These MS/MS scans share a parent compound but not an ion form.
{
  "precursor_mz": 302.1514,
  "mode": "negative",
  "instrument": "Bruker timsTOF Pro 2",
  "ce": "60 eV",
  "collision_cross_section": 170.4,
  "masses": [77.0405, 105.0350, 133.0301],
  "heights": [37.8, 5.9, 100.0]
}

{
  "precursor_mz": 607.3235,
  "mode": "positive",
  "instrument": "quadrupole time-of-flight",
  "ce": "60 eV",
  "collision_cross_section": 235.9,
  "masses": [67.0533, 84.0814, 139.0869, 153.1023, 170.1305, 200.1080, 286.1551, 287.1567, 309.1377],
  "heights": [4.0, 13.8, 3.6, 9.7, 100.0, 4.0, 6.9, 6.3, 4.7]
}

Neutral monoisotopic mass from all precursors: 303.1587 from 302.1514 as [M-H]-; 303.1581 from 607.3235 as [2M+H]+.
Identify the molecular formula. C16H21N3O3
Top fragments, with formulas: from the [M-H]- precursor, 133.0301 C8H5O2-, 105.0350 C7H5O-, 77.0405 C6H5-
SMILES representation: O=C(Cc1ccccc1O)N1CCC(N2CCNC2=O)CC1
